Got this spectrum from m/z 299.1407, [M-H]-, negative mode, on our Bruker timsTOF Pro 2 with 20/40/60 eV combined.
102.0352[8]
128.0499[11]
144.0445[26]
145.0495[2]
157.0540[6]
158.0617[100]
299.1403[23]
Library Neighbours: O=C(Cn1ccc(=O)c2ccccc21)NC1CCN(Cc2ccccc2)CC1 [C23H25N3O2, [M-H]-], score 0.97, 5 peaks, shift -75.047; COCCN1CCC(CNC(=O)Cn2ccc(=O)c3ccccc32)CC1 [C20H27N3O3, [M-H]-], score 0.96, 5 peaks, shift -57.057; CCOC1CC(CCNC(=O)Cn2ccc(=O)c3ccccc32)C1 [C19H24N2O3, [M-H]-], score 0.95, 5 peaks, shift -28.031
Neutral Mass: 300.1474
Candidate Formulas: C17H20N2O3 (+1.9 ppm), C15H22F2N2S (+2.7 ppm), C13H24F3O2P (+4.6 ppm), C14H24N2O3S (-9.3 ppm); 32 CHNOPSFCl formulas within 10 ppm
Formula: C17H20N2O3
Precursor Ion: C17H19N2O3-
Rdbe: 9
Smiles: O=C(Cn1ccc(=O)c2ccccc21)NCCC1CCCO1
Name: 2-(4-oxo-1,4-dihydroquinolin-1-yl)-N-[2-(oxolan-2-yl)ethyl]acetamide
